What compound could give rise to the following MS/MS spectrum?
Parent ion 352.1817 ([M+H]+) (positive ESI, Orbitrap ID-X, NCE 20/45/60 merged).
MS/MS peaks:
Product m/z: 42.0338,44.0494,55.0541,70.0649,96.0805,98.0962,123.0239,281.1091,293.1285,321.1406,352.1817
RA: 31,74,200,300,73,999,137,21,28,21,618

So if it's [M+H]+, the molecule itself is 352.1817 - 1.0073 = 351.1744 Da.
Elemental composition C21H22FN3O (-0.8 ppm, RDBE 12), picked from 21 formulas within 5 ppm.
Which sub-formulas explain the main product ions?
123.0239 C7H4FO+, loss of C14H19N3
98.0962 C6H12N+, loss of C15H11FN2O
70.0649 C4H8N+, loss of C17H15FN2O
55.0541 C4H7+, loss of C17H16FN3O
44.0494 C2H6N+, loss of C19H17FN2O
Q: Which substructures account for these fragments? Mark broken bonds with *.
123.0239 *C(=O)c1ccc(F)cc1
98.0962 *C1CCN(C)CC1
Best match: CN1CCC(c2c[nH]c3ccc(NC(=O)c4ccc(F)cc4)cc23)CC1 [C21H22FN3O]
